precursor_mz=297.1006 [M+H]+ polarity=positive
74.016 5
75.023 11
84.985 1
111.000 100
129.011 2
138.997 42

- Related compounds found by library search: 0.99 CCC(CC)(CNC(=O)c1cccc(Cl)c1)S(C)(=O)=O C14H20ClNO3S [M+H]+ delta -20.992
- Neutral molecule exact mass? 296.0928
- Formulas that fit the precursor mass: C14H17ClN2O3 (+1.9 ppm), C13H17N2O4P (+2.5 ppm), C13H22Cl2O3 (-4.3 ppm), C12H21FO3S2 (+5.8 ppm); 41 CHNOPSFCl formulas within 10 ppm
- MolecularFormula: C14H17ClN2O3
- Which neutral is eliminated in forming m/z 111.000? C8H14N2O3
- Structure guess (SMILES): O=C(O)CN1CCCN(C(=O)c2ccc(Cl)cc2)CC1
- Proper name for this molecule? 2-[4-(4-chlorobenzoyl)-1,4-diazepan-1-yl]acetic acid
- MS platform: Bruker timsTOF Pro 2
- Collision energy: 60 eV
- Collision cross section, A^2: 167.8
